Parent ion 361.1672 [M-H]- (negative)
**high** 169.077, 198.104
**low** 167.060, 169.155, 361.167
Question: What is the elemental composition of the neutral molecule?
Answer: C21H22N4O2
Question: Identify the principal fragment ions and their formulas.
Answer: 198.104 C12H12N3-, 169.077 C11H9N2-
Question: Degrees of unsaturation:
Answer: 13
Question: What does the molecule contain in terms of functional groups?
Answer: urea, benzene ring, imidazole
Question: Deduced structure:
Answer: CCOc1ccc(NC(=O)N2CCc3[nH]cnc3C2c2ccccc2)cc1
Question: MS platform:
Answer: Bruker timsTOF Pro 2
Question: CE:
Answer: 20 eV
Question: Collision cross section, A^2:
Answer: 198.3
